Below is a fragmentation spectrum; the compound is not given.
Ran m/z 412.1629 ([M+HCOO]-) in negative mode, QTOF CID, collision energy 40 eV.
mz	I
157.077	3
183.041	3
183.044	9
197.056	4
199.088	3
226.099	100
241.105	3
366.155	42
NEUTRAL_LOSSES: CH2O2 (formic acid from the adduct) to 366.155. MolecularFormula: C19H21N5O3. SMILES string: CC(=O)NC1CN(C(=O)c2cc(-c3ccco3)nc3c2cnn3C(C)C)C1.
